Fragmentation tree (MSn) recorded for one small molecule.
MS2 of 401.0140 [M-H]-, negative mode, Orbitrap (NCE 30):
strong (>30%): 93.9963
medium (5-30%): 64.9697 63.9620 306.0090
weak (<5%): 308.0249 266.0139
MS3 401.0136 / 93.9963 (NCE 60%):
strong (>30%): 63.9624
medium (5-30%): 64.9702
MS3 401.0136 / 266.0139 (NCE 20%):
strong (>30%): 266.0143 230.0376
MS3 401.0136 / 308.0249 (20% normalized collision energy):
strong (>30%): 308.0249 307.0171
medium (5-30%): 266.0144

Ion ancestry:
C16H15Cl2N2O4S-, minus C15H11Cl2NO2 gives CH4NO2S-
C16H15Cl2N2O4S-, minus C3H5NO3S gives C13H10Cl2NO-
C16H15Cl2N2O4S-, minus CH3NO2S gives C15H12Cl2NO2-
- Determine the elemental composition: C16H16Cl2N2O4S
- Report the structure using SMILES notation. c1c(Cl)cc2c(c1Cl)CCN(C(=O)c1cc(S(=O)(=O)NC)oc1C)C2
